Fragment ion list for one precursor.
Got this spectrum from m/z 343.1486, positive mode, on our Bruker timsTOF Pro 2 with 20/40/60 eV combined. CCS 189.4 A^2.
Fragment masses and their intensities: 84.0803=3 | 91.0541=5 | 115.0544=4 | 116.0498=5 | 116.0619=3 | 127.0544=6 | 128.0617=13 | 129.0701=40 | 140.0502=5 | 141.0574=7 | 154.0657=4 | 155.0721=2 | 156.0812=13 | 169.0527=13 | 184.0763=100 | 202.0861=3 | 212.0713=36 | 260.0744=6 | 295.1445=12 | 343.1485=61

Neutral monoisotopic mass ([M+H]+): 343.1486 - 1.0073 = 342.1413 Da
My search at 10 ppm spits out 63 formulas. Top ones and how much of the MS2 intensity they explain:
C10H24FN6O2PS +3.0 ppm, 95%
C19H22N2O2S +3.3 ppm, 100%
C10H19N10O2P -4.9 ppm, 97%
C14H23ClN6S +5.8 ppm, 97%
Since C19H22N2O2S explains more fragment intensity than any rival, it was chosen (+3.3 ppm, RDBE 10).
Fragment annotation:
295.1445 C18H19N2O2+, loss of methanethiol (CH4S)
212.0713 C13H10NO2+, loss of C6H13NS
184.0763 C12H10NO+, loss of C7H13NOS
169.0527 C11H7NO+, loss of C8H16NOS
156.0812 C11H10N+, loss of C8H13NO2S
154.0657 C11H8N+, loss of C8H15NO2S
141.0574 C10H7N+, loss of C9H16NO2S
140.0502 C10H6N+, loss of C9H17NO2S
91.0541 C7H7+, loss of C12H16N2O2S
The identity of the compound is CSC1CCN(C(=O)c2ccc(Oc3cccc(C)c3)cn2)CC1, formula C19H22N2O2S.
